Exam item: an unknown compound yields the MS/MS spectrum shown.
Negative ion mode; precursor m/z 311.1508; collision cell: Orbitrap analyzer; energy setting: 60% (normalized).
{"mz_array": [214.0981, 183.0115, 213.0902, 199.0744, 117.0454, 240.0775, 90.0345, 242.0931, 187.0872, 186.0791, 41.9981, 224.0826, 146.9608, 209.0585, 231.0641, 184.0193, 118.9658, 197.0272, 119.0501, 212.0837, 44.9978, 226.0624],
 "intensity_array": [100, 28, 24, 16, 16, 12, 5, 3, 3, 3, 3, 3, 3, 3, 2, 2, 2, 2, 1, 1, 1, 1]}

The [M-H]- assignment implies a neutral mass of 311.1508 + 1.0073 = 312.1581 Da.
Note: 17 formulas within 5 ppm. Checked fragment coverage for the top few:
C9H24N6O4S +0.3 ppm, 73%
C12H21ClN8 +1.0 ppm, 80%
C17H20N4O2 -1.8 ppm, 83%
C10H17FN10O +3.2 ppm, 75%
C10H25FN6S2 +4.7 ppm, 64%
Under C17H20N4O2, m/z 41.9981 reads as CNO-; under C12H21ClN8 it has no valid formula.
Preferred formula C17H20N4O2 -- -1.8 ppm, RDBE 10, strongest fragment support.
Interpretation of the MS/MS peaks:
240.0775 C13H10N3O2-, loss of C4H9N
214.0981 C12H12N3O-, loss of C5H7NO
213.0902 C12H11N3O-, loss of C5H8NO
199.0744 C11H9N3O-, loss of C6H10NO
117.0454 C7H5N2-, loss of C10H14N2O2
Assign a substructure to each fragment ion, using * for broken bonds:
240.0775 *C(=O)Nc1cccc(-c2nc(=O)cc(CC)[nH]2)c1
214.0981 *Nc1cccc(-c2nc(=O)cc(CC)[nH]2)c1
213.0902 *Nc1cccc(-c2nc(=O)cc(CC)[nH]2)c1
199.0744 *Cc1cc(=O)nc(-c2cccc(N*)c2)[nH]1
What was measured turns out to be C1CNC(C(=O)Nc2cccc(-c3nc(=O)cc(CC)[nH]3)c2)C1, i.e. C17H20N4O2.
